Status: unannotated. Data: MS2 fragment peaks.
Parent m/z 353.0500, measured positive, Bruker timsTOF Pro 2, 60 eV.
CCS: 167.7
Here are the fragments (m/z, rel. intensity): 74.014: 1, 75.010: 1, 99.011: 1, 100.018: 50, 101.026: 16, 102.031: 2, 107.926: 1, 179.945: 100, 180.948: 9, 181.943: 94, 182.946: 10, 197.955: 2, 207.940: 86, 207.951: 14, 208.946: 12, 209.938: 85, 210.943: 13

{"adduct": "[M+H]+", "fragments": "207.940 C8H3BrNO+, 179.945 C7H3BrN+, 100.018 C7H2N+", "formula": "C15H17BrN2O3", "rdbe": "8", "smiles": "COCCC1COCCN1C(=O)c1cccc(C#N)c1Br"}
